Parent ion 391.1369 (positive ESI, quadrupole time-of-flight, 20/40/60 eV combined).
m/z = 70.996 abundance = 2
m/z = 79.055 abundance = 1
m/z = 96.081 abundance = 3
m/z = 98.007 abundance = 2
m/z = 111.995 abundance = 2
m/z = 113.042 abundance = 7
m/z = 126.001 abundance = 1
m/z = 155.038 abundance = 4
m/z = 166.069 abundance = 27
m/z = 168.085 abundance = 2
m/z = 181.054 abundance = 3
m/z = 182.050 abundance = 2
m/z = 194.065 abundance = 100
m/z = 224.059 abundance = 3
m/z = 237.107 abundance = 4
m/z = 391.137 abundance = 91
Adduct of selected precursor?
[M+H]+
What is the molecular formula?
C19H23ClN4OS
Label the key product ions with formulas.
224.059 C10H11ClN3O+, 194.065 C10H12NOS+, 166.069 C9H12NS+
Identify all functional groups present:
amide; pyridine; piperazine; thiazole; aryl chloride
In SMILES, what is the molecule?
Cc1nc(C2CCCC2)sc1C(=O)N1CCN(c2ccc(Cl)cn2)CC1
Q: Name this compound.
1-(5-chloropyridin-2-yl)-4-(2-cyclopentyl-4-methyl-1,3-thiazole-5-carbonyl)piperazine
